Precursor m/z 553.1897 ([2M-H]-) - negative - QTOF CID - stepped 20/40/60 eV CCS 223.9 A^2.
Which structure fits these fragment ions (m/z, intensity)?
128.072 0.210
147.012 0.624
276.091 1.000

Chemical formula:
C11H19NO5S
Suggested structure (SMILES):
CC(C)S(=O)(=O)CC(=O)NC1(C(=O)O)CCCC1
